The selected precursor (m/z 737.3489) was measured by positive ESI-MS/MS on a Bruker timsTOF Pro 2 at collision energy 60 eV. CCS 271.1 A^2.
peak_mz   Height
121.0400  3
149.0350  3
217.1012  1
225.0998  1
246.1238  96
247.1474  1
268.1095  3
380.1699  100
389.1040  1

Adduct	[2M+Na]+
Formula	C18H23N5O3
Fragments	380.1699 C18H23N5NaO3+; 246.1238 C13H16N3O2+; 121.0400 C6H5N2O+
Smiles	CC(C)c1nc(C2CCCCCN2C(=O)c2ccc(C(N)=O)cn2)no1
